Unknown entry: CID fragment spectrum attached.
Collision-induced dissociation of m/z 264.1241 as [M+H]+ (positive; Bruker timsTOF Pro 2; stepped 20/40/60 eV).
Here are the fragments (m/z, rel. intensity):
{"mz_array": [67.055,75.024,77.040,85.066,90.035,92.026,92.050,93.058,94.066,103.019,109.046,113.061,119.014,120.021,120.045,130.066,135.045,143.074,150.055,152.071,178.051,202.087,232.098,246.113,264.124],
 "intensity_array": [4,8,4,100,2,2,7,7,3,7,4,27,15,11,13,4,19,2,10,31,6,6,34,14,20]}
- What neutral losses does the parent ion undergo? CH4O (methanol) to 232.098
- So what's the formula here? C14H17NO4
- Write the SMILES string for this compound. COC(=O)c1cccc(NC(=O)C2CCOCC2)c1
- Identity: methyl 3-(oxane-4-amido)benzoate
